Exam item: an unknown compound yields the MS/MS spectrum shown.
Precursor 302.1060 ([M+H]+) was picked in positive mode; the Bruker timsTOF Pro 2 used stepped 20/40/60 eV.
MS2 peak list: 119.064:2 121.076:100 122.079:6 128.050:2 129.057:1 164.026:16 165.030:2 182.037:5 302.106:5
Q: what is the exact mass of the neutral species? 301.0982
List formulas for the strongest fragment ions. 182.037 C9H9ClNO+, 164.026 C9H7ClN+, 121.076 C7H9N2+
To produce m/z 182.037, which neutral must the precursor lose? C7H8N2
MolecularFormula: C16H16ClN3O
How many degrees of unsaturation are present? 10
Proposed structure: CCNc1ccc(Cl)cc1C(=O)N1CCc2cnccc21
